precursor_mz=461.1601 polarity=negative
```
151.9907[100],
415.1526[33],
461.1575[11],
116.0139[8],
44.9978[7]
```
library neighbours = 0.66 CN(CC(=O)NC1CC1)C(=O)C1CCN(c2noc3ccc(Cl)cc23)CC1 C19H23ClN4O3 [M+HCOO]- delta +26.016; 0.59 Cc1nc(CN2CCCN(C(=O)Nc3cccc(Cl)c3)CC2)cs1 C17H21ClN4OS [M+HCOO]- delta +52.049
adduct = [M+HCOO]-
candidate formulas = C13H25N10O2PS (-0.3 ppm), C14H25ClN10OS (-0.7 ppm), C21H25ClN4O3 (+0.9 ppm), C18H26ClFN4O4 (-1.8 ppm), C16H34Cl2N4S2 (+4.1 ppm); 80 CHNOPSFCl formulas within 5 ppm
formula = C21H25ClN4O3
fragments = 415.1526 C21H24ClN4O3-; 151.9907 C7H3ClNO-; 116.0139 C7H2NO-
class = Phenol ethers
name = Androgen receptor antagonist 1
smiles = CC1(C)C(NC(=O)c2cnn(CCO)c2)C(C)(C)C1Oc1ccc(C#N)c(Cl)c1
instrument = Orbitrap ID-X
collision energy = merged NCE 15/20/60
